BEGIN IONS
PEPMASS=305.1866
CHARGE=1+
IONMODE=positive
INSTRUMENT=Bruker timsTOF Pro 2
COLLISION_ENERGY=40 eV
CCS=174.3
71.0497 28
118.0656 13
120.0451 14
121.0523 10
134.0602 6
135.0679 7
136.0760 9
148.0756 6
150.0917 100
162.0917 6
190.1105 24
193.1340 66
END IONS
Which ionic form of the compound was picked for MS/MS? [M+H]+
Which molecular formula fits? C17H24N2O3
Structure, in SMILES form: COc1ccccc1N1CCN(CC2(CC(=O)O)CC2)CC1
So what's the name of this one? 2-(1-{[4-(2-methoxyphenyl)piperazin-1-yl]methyl}cyclopropyl)acetic acid
